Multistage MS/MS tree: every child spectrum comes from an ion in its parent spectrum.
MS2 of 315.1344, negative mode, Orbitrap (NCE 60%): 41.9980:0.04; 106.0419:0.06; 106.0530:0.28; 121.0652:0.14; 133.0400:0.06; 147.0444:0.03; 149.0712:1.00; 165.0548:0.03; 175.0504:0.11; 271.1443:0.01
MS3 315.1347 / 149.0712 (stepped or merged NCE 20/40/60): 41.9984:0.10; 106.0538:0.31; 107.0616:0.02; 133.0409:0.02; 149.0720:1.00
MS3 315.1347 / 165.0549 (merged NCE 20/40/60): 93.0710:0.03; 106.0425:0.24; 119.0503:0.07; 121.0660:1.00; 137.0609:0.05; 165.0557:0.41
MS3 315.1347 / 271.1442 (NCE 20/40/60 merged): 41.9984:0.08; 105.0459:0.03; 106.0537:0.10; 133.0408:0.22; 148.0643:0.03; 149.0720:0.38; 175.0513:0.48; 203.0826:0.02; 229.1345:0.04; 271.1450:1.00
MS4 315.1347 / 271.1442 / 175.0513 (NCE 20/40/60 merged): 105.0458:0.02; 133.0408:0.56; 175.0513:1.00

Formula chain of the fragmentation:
C17H19N2O4-, minus C9H10O3 gives C8H9N2O-
C17H19N2O4-, minus C8H10N2O gives C9H9O3-
C17H19N2O4-, minus CO2 gives C16H19N2O2-, minus C7H12 gives C9H7N2O2-
Q: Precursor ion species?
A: [M-H]-
Q: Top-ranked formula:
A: C17H20N2O4
Q: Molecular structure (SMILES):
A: CC(=O)Nc1ccc(NC(=O)C2CC(C)=CCC2C(=O)O)cc1
